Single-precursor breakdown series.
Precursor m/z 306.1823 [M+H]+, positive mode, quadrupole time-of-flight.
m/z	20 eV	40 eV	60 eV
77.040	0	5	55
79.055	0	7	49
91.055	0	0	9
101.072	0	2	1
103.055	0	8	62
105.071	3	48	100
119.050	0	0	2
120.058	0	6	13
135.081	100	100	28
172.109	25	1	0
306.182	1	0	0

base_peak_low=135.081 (C9H11O+); base_peak_high=105.071 (C8H9+)
Formula	C16H23N3O3
Smiles	C(C(=O)N1CCNC(=O)C1)N(C)C(C)c1ccccc1OC
